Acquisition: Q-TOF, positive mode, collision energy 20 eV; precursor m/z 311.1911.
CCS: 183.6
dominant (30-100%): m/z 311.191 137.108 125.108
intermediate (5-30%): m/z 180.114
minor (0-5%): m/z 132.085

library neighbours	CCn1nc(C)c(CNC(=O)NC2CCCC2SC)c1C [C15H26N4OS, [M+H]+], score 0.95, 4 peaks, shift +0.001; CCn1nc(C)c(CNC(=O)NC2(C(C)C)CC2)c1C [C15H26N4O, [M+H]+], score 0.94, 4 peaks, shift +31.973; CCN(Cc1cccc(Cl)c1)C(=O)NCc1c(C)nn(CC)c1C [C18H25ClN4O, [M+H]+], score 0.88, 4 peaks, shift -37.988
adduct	[M+H]+
formula	C15H26N4OS
groups	urea, thioether, pyrazole
smiles	CCn1nc(C)c(CNC(=O)NC2CCC(SC)C2)c1C
